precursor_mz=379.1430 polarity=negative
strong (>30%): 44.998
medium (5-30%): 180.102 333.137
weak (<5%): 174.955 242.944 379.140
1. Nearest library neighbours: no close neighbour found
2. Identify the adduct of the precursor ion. [M+HCOO]-
3. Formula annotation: C18H23ClN2O2
4. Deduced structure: Cc1ccc(N2CC(C(=O)NC3CCCCC3)CC2=O)cc1Cl
5. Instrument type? Orbitrap ID-X
6. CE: NCE 15%
